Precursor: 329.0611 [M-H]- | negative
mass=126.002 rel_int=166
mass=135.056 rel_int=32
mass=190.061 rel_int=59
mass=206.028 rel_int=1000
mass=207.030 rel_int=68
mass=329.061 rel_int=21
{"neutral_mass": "330.0674", "candidate_formulas": "C10H20Cl2N4O2S (-0.1 ppm), C16H14N2O4S (+2.9 ppm), C8H15F5N2O4S (+3.4 ppm), C13H18N2O4S2 (-7.3 ppm); 93 CHNOPSFCl formulas within 10 ppm", "formula": "C16H14N2O4S", "precursor_ion": "C16H13N2O4S-", "fragments": "206.028 C10H8NO2S-, 126.002 C5H4NOS-", "smiles": "O=C(NCc1ccco1)c1ccc(C(=O)NCc2ccco2)s1", "instrument": "Bruker timsTOF Pro 2", "collision_energy": "stepped 20/40/60 eV", "ccs": "185.6"}
